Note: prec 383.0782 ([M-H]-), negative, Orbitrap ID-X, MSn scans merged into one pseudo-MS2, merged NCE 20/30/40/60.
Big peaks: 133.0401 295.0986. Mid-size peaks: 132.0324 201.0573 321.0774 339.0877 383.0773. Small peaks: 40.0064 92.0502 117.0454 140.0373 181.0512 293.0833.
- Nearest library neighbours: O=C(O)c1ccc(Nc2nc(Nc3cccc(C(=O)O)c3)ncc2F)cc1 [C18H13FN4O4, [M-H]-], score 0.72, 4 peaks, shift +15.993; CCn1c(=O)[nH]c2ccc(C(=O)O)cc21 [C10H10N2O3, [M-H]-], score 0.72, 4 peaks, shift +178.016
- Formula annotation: C18H13FN4O5
- Note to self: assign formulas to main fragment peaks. 339.0877 C17H12FN4O3-; 321.0774 C17H10FN4O2-; 295.0986 C16H12FN4O-
- Molecular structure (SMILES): O=C(O)c1ccc(Nc2nc(Nc3ccc(O)c(C(=O)O)c3)ncc2F)cc1
